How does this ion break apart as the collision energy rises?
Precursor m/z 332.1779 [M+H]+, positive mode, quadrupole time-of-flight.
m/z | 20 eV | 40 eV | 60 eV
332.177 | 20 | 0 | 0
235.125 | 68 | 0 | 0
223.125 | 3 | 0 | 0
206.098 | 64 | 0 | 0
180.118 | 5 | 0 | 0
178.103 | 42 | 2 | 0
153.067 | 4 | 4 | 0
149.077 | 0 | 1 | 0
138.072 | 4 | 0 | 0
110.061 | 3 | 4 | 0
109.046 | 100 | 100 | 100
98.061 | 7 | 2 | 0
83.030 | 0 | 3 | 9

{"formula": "C18H22FN3O2", "smiles": "Cc1noc(C)c1CNC(=O)N(Cc1ccccc1F)C1CCC1"}
